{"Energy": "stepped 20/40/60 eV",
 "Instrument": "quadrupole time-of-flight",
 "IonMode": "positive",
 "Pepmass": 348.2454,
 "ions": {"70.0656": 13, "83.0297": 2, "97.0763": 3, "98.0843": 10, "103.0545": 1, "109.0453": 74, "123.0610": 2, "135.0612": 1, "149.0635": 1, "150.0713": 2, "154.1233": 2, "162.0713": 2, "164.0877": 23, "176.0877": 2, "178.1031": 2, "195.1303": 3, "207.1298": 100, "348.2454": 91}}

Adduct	[M+H]+
Formula	C20H30FN3O
Smiles	O=C(CCN1CCN(Cc2ccccc2F)CC1)NC1CCCCC1
Name	N-cyclohexyl-3-{4-[(2-fluorophenyl)methyl]piperazin-1-yl}propanamide
